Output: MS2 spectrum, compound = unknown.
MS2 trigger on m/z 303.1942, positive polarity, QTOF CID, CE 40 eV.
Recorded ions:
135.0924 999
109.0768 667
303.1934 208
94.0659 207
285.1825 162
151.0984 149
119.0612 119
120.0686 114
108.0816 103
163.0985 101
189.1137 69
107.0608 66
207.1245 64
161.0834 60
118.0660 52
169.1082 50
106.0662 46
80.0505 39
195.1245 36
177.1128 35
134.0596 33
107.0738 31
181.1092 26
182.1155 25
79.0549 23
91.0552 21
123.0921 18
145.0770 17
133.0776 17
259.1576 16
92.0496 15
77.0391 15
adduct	[M+H]+
formula	C15H22N6O
smiles	c1(NCC(C)O)cc(N2CCCc3c(cnn3C)C2)ncn1
